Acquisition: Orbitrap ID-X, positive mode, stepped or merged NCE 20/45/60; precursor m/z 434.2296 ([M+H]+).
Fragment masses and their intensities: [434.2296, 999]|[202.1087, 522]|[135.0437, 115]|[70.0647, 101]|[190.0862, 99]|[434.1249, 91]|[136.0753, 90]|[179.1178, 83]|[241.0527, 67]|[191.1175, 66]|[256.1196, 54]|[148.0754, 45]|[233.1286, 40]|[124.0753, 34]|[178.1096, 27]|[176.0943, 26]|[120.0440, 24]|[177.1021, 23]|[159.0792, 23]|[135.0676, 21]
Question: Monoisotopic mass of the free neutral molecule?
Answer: 433.2226
Question: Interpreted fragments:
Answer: 202.1087 C10H12N5+, 190.0862 C11H12NO2+, 70.0647 C4H8N+
Question: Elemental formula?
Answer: C23H27N7O2
Question: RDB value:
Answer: 14
Question: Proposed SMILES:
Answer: Cc1cc(C)n(-c2cc(N3CC(C(=O)N4CCN(c5ccc(O)cc5)CC4)C3)ncn2)n1
